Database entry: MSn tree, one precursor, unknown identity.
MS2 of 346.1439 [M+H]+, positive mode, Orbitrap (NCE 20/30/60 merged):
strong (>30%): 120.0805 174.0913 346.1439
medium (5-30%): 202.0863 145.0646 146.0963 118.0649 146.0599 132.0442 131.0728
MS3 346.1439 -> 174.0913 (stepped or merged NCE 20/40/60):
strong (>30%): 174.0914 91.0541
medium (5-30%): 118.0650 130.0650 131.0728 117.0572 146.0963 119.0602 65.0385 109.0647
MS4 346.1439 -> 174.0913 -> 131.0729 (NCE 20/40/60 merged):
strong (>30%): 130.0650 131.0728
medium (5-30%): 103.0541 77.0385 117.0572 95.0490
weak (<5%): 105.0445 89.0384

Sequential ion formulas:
C22H20NO3+ -(C11H8O2)-> C11H12NO+ -(C2H3O)-> C9H9N+
1. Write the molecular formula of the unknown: C22H19NO3
2. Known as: naphthalen-1-yl 1-(4-methylphenyl)-5-oxopyrrolidine-3-carboxylate
3. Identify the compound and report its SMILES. Cc1ccc(N2CC(C(=O)Oc3cccc4ccccc34)CC2=O)cc1
